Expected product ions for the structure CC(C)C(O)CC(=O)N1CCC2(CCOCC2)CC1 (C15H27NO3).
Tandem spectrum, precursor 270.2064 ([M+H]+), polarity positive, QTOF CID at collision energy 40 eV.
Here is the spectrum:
mass/charge Intensity
-----------------------
252.1964    70
182.1184    34
164.1074    14
156.1395    100
152.1079    37
140.1081    35
121.1023    17
112.0763    19
110.0966    27
109.1022    19
105.0708    14
95.0865     38
93.0705     46
81.0702     21
79.0546     24
67.0547     13
Ion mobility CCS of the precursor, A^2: 166.9
